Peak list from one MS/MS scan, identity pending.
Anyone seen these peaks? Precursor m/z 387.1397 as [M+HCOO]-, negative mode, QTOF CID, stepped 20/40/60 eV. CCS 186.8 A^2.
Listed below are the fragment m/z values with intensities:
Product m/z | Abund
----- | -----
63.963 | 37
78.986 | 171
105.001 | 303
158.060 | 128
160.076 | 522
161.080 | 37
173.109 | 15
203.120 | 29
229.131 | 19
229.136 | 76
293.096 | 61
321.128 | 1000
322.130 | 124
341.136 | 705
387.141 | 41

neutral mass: 342.1413
precursor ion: C17H24FN2O5S-
fragments: 341.136 C16H22FN2O3S-; 321.128 C16H21N2O3S-; 160.076 C10H10NO-; 105.001 C3H5O2S-; 78.986 CH3O2S-
neutral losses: CH2O2 (formic acid from the adduct) to 341.136
formula: C16H23FN2O3S
rdbe: 6
groups: amide, tertiary amine, benzene ring, aryl fluoride
smiles: CC(Cc1ccccc1F)C(=O)NCCN1CCS(=O)(=O)CC1
